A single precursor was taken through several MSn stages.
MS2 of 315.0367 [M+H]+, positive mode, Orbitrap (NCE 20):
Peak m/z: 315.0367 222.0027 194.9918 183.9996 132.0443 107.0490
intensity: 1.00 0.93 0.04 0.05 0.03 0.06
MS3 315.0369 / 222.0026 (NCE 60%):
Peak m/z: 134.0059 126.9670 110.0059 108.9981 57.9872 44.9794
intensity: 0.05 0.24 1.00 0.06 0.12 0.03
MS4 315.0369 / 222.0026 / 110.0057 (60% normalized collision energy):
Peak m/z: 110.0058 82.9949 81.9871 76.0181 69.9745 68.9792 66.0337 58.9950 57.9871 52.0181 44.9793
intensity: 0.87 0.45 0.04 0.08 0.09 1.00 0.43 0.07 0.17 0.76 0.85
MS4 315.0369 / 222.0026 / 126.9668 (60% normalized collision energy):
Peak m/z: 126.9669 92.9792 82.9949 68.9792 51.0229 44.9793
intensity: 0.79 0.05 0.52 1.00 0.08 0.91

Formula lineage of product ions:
C14H11N4OS2+, minus C6H5O gives C8H6N4S2+
1. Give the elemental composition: C14H10N4OS2
2. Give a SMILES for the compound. c1ccc(OCc2nn3c(-c4cccs4)nnc3s2)cc1
